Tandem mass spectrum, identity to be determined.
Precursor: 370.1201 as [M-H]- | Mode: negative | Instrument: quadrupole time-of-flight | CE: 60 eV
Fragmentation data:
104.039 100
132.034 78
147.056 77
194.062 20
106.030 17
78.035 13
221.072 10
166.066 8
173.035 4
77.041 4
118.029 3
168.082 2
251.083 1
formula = C22H17N3O3
smiles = Cc1nc2cc(NC(=O)c3ccccc3NC(=O)c3ccccc3)ccc2o1
